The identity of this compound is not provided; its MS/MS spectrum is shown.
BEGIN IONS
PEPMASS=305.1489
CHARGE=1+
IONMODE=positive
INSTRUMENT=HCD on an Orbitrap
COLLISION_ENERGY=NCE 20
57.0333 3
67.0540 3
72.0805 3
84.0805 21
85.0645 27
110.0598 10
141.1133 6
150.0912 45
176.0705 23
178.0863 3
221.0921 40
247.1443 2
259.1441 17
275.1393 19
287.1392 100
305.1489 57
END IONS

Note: [M+H]+ assumed; M = 305.1489 - 1.0073 = 304.1416 Da.
Candidates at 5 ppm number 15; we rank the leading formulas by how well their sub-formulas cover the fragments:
C16H20N2O4 -2.2 ppm, 98%
C9H20N8O2S -4.5 ppm, 92%
C14H22F2N2OS -1.5 ppm, 84%
C9H17FN8O3 +2.8 ppm, 58%
C8H22ClFN6O3 -3.2 ppm, 58%
In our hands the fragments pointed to C16H20N2O4: -2.2 ppm, RDBE 8.
Identify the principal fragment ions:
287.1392 C16H19N2O3+, loss of water (H2O)
275.1393 C15H19N2O3+, loss of formaldehyde (CH2O)
221.0921 C11H13N2O3+, loss of C5H8O
176.0705 C10H10NO2+, loss of C6H11NO2
150.0912 C9H12NO+, loss of C7H9NO3
85.0645 C5H9O+, loss of C11H12N2O3
84.0805 C5H10N+, loss of C11H11NO4
Here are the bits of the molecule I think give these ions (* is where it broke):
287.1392 *CCC(C(*)C)N1C(=O)NC(Cc2cccc(OC)c2)C1=O
275.1393 *c1cccc(CC2NC(=O)N(C3CCOC3C)C2=O)c1
221.0921 *N1C(=O)NC(Cc2cccc(OC)c2)C1=O
150.0912 *NC(*)Cc1cccc(OC)c1
The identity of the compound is O(C)c1cccc(CC2NC(=O)N(C3CCOC3C)C2=O)c1, formula C16H20N2O4.
